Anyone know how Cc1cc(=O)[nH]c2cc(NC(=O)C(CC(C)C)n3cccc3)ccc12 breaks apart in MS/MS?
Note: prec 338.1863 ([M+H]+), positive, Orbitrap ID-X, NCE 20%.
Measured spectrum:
strong (>30%): 149.059 338.186 [C20H24N3O2+]
medium (5-30%): 136.112 [C9H14N+]
weak (<5%): 80.049 [C5H6N+] 175.086 [C10H11N2O+] 188.118
